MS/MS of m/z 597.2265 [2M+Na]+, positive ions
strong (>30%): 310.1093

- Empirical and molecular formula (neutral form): C13H21NO4S
- Key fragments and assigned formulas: 310.1093 C13H21NNaO4S+
- MS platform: Bruker timsTOF Pro 2
- Collision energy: 40 eV
- Collision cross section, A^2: 234.4
